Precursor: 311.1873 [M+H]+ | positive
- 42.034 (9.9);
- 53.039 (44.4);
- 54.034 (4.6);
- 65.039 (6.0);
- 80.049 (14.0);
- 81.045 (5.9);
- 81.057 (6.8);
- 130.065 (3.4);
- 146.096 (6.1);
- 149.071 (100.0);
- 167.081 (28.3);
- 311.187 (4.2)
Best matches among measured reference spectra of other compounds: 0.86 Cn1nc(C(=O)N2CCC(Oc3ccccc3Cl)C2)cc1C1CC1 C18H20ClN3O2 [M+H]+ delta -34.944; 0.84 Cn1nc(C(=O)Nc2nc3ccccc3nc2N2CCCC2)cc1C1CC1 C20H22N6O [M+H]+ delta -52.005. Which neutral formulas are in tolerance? C15H31FOS2 (0.0 ppm), C18H22N4O (+2.1 ppm), C16H27N2O2P (-3.2 ppm); 12 CHNOPSFCl formulas within 5 ppm. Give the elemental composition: C18H22N4O. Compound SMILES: Cn1nc(C(=O)N2CCC(c3ccccn3)CC2)cc1C1CC1. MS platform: Orbitrap ID-X, MSn scans merged into one pseudo-MS2. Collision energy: merged NCE 20/40/45/60.
